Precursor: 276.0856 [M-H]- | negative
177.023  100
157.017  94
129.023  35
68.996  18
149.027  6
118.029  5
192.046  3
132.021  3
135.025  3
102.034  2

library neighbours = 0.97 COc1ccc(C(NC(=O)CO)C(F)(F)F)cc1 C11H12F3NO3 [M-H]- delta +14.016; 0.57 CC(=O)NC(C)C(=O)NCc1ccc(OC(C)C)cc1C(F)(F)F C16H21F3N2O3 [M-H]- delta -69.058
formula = C12H14F3NO3
rdbe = 5
smiles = COc1ccc(C(NC(=O)C(C)O)C(F)(F)F)cc1
instrument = Bruker timsTOF Pro 2
collision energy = 40 eV
ccs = 158.8
